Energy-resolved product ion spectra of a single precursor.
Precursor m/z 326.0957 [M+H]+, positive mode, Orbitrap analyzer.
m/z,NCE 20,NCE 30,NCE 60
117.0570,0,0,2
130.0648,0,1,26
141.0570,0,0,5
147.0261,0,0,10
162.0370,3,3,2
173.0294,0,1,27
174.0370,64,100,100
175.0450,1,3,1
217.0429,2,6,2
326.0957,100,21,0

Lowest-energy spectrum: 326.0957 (C17H16N3O2S+) on top. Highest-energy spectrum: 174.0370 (C10H8NS+) on top.
{"fragments": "174.0370 C10H8NS+; 173.0294 C10H7NS+", "formula": "C17H15N3O2S", "smiles": "O=C(NCc1cccnc1-c1cccs1)c1cc(C2CC2)on1"}
